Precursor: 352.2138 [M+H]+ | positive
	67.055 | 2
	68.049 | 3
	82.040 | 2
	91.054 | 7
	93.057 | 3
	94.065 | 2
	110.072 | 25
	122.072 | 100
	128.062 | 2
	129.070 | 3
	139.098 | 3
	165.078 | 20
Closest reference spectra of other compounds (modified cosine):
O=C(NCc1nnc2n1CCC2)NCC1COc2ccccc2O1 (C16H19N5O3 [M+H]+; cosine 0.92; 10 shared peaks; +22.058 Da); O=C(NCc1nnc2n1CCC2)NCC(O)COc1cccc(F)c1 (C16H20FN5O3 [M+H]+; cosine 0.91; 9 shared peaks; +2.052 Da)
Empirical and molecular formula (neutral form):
C20H25N5O
Compound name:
6-phenyl-N-({5H,6H,7H-pyrrolo[2,1-c][1,2,4]triazol-3-yl}methyl)-7-azabicyclo[4.2.0]octane-7-carboxamide
What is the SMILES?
O=C(NCc1nnc2n1CCC2)N1CC2CCCCC21c1ccccc1
Instrument:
Bruker timsTOF Pro 2
Which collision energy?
60 eV
CCS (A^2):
183.4
